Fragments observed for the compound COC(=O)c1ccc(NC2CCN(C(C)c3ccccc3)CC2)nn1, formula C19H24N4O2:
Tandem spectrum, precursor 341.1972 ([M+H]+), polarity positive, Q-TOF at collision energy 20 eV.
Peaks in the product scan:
Peak m/z	INTENSITY	assignment
237.135	100	C11H17N4O2+
341.198	79	C19H25N4O2+
105.070	15	C8H9+
205.109	9	C10H13N4O+
154.061	5	C6H8N3O2+
186.129	2	C13H16N+
82.065	2	C5H8N+
188.144	2	C13H18N+
220.109	2	C11H14N3O2+
Ion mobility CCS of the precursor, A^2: 180.1
